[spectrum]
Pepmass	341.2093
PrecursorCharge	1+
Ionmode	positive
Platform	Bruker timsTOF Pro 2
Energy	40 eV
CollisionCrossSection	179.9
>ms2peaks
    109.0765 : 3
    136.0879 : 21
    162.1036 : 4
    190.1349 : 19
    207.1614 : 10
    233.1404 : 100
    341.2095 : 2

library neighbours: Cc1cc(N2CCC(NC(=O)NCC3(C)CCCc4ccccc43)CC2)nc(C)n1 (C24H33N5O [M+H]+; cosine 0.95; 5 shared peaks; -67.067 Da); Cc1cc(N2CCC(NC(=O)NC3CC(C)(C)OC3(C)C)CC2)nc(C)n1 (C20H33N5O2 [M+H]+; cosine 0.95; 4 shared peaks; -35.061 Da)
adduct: [M+H]+
candidate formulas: C15H33FN2OS2 (+0.6 ppm), C15H33O6P (+1.6 ppm), C18H24N6O (+2.5 ppm), C17H34ClFOS (+5.1 ppm), C12H29ClN6O3 (+9.0 ppm); 33 CHNOPSFCl formulas within 10 ppm
formula: C18H24N6O
fragments: 233.1404 C12H17N4O+, 190.1349 C11H16N3+, 136.0879 C7H10N3+
smiles: CCc1cc(N2CCC(NC(=O)NCc3ccncc3)CC2)ncn1
